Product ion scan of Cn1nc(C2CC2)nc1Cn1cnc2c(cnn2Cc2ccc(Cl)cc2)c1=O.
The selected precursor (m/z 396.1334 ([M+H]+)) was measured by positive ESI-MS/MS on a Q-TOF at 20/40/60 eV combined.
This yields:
396.1346 100
136.0877 62
95.0610 16
96.0687 14
94.0657 5
68.0505 5
121.0641 3
125.0160 3
Ion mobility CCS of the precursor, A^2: 201.4
